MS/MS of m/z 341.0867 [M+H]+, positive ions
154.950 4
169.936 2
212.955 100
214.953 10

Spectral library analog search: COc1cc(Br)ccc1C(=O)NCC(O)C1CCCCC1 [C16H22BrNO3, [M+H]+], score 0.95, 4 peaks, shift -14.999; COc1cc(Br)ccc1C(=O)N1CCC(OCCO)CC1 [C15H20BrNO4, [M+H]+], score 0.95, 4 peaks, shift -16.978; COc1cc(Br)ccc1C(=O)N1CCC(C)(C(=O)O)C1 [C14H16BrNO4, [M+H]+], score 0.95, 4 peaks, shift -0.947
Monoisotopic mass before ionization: 340.0786
Formula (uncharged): C15H21BrN2O2
Which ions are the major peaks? 212.955 C8H6BrO2+, 154.950 C6H4Br+
Molecular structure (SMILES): COc1cc(Br)ccc1C(=O)N1CCCC(C(C)N)C1
Instrument: Bruker timsTOF Pro 2
Collision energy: 40 eV
CCS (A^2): 172.6
